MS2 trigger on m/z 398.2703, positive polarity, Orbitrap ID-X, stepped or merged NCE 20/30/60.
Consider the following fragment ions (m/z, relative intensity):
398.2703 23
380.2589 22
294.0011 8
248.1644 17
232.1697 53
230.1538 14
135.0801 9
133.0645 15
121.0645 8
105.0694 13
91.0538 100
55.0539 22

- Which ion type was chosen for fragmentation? [M+H-H2O]+
- Which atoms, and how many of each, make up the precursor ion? C25H36NO3+
- Assign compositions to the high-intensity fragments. 232.1697 C15H22NO+; 91.0538 C7H7+; 55.0539 C4H7+
- Identify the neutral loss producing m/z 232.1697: C10H14O2
- Chemical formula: C25H37NO4
- What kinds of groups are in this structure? phenol, alcohol, secondary amine, benzene ring
- Candidate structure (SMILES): OCc1cc(C(O)CNCCCCCCOCCCCc2ccccc2)ccc1O
- So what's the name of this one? salmeterol
